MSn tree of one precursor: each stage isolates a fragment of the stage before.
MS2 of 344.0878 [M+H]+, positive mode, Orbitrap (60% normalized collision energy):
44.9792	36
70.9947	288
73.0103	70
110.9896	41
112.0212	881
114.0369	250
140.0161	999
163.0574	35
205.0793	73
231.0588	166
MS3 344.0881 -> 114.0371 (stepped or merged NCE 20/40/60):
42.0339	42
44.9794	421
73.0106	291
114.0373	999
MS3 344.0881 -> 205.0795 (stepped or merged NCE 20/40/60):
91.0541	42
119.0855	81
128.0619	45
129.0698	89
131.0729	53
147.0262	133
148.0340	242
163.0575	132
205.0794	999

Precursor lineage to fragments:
C17H18N3OS2+ -(C12H10N2OS)-> C5H8NS+
C17H18N3OS2+ -(C6H5NOS)-> C11H13N2S+
{"formula": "C17H17N3OS2", "smiles": "Cc1ccc(-c2nc(NC(=O)c3sc(C)nc3C)sc2C)cc1"}
